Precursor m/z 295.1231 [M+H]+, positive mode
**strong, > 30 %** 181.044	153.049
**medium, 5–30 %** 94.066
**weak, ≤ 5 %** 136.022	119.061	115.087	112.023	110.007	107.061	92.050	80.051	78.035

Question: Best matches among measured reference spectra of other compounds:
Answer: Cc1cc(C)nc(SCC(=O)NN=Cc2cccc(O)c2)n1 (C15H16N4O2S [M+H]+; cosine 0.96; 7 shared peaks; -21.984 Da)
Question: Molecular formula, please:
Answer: C13H18N4O2S
Question: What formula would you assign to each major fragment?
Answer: 181.044 C8H9N2OS+, 153.049 C7H9N2S+, 94.066 C6H8N+
Question: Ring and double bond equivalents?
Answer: 7
Question: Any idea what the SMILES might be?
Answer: Cc1cc(C)nc(SCC(=O)N2CCCC2C(N)=O)n1
Question: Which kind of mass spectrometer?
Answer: Bruker timsTOF Pro 2
Question: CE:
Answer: 20/40/60 eV combined
Question: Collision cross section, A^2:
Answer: 230.6
